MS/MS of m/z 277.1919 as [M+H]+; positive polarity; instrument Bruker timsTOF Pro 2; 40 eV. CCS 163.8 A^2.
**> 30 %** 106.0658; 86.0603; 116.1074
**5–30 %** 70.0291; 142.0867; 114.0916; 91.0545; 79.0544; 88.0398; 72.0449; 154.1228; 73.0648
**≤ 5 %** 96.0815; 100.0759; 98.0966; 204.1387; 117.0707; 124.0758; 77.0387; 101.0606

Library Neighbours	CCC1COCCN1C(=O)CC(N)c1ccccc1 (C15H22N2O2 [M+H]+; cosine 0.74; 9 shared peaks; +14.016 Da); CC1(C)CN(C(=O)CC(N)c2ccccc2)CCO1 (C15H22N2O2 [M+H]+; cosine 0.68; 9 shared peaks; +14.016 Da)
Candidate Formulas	C9H24N8S (+0.6 ppm), C16H24N2O2 (+3.1 ppm), C11H25ClN6 (+6.2 ppm), C9H21FN8O (+8.6 ppm); 8 CHNOPSFCl formulas within 10 ppm
Formula	C16H24N2O2
Diagnostic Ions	91.0545 = benzyl/tropylium
Smiles	CC1OCCN(C(=O)C(C)C(N)c2ccccc2)C1C
